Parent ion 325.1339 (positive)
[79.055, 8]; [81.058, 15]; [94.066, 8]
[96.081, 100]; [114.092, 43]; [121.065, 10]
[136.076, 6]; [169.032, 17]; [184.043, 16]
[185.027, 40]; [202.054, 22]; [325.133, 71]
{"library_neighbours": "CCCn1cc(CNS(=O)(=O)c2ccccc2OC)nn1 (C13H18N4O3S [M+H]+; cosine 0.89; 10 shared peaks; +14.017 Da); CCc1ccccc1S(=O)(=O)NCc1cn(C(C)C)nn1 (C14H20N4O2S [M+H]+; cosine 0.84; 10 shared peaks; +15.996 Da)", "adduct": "[M+H]+", "formula": "C14H20N4O3S", "groups": "methoxy, sulfonamide, benzene ring", "smiles": "COc1ccc(S(=O)(=O)NCc2cn(C(C)C)nn2)c(C)c1", "instrument": "Bruker timsTOF Pro 2", "collision_energy": "20 eV", "ccs": "177.6"}
